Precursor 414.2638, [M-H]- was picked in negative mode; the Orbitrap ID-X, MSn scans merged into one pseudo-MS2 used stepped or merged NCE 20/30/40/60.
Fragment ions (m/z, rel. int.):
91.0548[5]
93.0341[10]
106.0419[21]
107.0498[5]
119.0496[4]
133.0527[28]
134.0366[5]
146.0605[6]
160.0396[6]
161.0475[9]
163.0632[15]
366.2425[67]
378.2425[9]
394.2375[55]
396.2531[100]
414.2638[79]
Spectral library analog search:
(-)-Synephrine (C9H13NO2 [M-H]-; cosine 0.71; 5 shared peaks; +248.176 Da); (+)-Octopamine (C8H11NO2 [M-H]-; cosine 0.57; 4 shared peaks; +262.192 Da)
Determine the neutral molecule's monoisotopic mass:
415.2723
Formulas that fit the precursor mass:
C26H38FNS (+0.4 ppm), C25H37NO4 (-2.8 ppm), C16H39FN5O4P (-3.1 ppm), C17H38FN3O7 (+4.1 ppm); 17 CHNOPSFCl formulas within 5 ppm
Candidate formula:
C25H37NO4
Which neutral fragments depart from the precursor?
H2O (water) to 396.2531
Chemical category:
Benzene and substituted derivatives / Benzyl alcohols
Report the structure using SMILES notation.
OCc1cc(C(O)CNCCCCCCOCCCCc2ccccc2)ccc1O
Give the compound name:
salmeterol
